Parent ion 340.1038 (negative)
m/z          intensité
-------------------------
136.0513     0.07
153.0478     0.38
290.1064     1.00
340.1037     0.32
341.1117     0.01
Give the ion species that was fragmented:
[M-H]-
What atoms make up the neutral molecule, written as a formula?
C16H18ClF2N3O
Parent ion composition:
C16H17ClF2N3O-
Sum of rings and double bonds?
8
Known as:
2-(3-chlorophenyl)-N-{2-[1-(difluoromethyl)-1H-imidazol-2-yl]ethyl}-2-methylpropanamide
Best-matching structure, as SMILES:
CC(C)(C(=O)NCCc1nccn1C(F)F)c1cccc(Cl)c1
MS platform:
Bruker timsTOF Pro 2
Energy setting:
20 eV
CCS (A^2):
178.1
